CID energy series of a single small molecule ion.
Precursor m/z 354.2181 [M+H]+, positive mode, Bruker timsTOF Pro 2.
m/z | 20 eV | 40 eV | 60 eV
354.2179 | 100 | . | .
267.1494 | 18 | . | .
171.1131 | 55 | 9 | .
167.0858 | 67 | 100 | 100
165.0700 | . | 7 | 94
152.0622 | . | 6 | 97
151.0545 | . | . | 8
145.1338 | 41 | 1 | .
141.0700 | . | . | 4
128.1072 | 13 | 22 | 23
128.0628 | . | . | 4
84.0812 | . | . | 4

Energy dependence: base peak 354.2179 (C21H28N3O2+) at low CE -> 167.0858 (C13H11+) at high CE.
Which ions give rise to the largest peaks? 267.1494 C17H19N2O+, 171.1131 C8H15N2O2+, 167.0858 C13H11+, 165.0700 C13H9+, 145.1338 C7H17N2O+, 128.1072 C7H14NO+
Assigned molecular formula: C21H27N3O2
Deduced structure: O=C(NC(C)CN1CCOCC1)NC(c1ccccc1)c1ccccc1
